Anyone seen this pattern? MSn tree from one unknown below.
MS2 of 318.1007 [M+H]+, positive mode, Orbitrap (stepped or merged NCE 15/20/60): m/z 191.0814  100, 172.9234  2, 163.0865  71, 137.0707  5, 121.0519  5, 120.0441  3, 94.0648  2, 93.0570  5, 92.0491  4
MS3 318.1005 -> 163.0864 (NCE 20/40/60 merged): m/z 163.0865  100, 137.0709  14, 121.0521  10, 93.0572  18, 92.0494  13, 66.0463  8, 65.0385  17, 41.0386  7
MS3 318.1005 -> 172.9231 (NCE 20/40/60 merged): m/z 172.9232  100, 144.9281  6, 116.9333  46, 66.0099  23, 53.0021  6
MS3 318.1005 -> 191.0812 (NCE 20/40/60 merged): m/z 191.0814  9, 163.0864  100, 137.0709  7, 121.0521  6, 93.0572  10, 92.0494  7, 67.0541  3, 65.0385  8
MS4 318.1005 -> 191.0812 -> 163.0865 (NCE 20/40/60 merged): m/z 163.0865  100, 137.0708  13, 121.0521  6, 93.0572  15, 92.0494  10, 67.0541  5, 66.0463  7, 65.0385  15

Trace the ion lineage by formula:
C16H17ClN3O2+ -(C7H6ClNO)-> C9H11N2O+
C16H17ClN3O2+ -(C6H6ClN)-> C10H11N2O2+ -(CO)-> C9H11N2O+
formula: C16H16ClN3O2
smiles: CC(C(=O)Nc1ccccc1Cl)n1nc(C2CC2)ccc1=O
